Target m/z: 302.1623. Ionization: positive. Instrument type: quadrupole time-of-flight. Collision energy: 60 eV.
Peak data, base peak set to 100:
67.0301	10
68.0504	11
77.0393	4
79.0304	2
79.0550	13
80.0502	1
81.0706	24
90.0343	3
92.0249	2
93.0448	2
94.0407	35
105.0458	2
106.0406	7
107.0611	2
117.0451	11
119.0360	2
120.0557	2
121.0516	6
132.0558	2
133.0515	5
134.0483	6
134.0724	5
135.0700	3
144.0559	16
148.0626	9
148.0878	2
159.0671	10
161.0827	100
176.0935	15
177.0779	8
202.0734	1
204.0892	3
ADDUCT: [M+H]+
NEUTRAL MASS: 301.1539
PRECURSOR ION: C15H20N5O2+
FRAGMENTS: 176.0935 C8H10N5+; 161.0827 C8H9N4+; 94.0407 C4H4N3+; 81.0706 C6H9+; 79.0550 C6H7+
FORMULA: C15H19N5O2
RDBE: 9
GROUPS: aniline nitrogen, pyrimidine
SMILES: CC1(C)CCC(c2nc(-c3cnc(C4CC4)nc3N)no2)O1
NAME: 2-cyclopropyl-5-[5-(5,5-dimethyloxolan-2-yl)-1,2,4-oxadiazol-3-yl]pyrimidin-4-amine
